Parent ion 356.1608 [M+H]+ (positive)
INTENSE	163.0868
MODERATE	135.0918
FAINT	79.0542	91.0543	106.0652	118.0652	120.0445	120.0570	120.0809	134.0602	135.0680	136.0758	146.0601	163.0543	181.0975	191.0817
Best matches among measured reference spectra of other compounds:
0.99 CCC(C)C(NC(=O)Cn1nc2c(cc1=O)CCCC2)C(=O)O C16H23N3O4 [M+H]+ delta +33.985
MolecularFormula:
C19H21N3O4
For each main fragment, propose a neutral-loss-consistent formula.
191.0817 C10H11N2O2+, 163.0868 C9H11N2O+, 135.0918 C8H11N2+, 135.0680 C8H9NO+
Which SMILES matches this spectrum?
O=C(Cn1nc2c(cc1=O)CCCC2)NC(Cc1ccccc1)C(=O)O
Instrument:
Orbitrap ID-X
Which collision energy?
NCE 60
